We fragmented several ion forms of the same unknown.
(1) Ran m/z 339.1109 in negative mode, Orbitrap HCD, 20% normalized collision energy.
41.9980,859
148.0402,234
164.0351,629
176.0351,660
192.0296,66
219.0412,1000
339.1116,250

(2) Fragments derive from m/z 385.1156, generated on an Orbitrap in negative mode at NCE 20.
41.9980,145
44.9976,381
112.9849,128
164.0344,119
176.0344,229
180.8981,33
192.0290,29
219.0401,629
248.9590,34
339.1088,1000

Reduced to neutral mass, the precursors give 340.1182 from 339.1109 as [M-H]-, 340.1174 from 385.1156 as [M+HCOO]-.
Q: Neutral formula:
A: C17H16N4O4
Q: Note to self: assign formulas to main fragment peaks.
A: from the [M+HCOO]- precursor, 339.1088 C17H15N4O4-; 44.9976 CHO2-; 41.9980 CNO-
Q: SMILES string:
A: CCn1cccc1-c1noc(CNC(=O)c2ccc3c(c2)OCO3)n1
